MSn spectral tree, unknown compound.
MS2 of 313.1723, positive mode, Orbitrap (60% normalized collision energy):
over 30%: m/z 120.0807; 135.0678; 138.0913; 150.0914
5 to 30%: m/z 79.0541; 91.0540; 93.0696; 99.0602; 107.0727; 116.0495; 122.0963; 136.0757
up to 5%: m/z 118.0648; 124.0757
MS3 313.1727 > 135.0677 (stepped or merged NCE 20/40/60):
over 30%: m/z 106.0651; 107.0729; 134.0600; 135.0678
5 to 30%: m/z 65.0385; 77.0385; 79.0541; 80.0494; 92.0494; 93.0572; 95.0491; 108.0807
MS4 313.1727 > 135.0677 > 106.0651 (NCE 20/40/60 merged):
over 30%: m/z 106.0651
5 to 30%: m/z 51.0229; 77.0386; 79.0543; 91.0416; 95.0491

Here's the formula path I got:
C16H23F2N2O2+ -(C8H14F2NO)-> C8H9NO+ -(CHO)-> C7H8N+
Q: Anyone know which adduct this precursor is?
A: [M+H]+
Q: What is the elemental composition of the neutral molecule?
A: C16H22F2N2O2
Q: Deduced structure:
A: COc1nc(C)cc(C)c1CNC(=O)C1CCC(F)(F)CC1
